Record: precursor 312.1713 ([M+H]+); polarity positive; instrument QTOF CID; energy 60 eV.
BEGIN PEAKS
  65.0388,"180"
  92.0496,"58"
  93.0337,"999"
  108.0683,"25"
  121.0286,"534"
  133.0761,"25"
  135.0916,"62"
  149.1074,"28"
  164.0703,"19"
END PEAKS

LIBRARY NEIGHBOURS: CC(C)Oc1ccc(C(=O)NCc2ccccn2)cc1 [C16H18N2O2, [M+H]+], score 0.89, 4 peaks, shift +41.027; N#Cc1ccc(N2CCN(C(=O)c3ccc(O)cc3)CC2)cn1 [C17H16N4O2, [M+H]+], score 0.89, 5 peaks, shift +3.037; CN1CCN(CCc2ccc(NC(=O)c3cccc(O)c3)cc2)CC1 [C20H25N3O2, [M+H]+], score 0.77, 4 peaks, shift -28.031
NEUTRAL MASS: 311.1634
FORMULA: C18H21N3O2
FRAGMENTS: 135.0916 C8H11N2+, 121.0286 C7H5O2+, 93.0337 C6H5O+, 92.0496 C6H6N+, 65.0388 C5H5+
SMILES: Cc1cccc(N2CCN(C(=O)c3cccc(O)c3)C(C)C2)n1
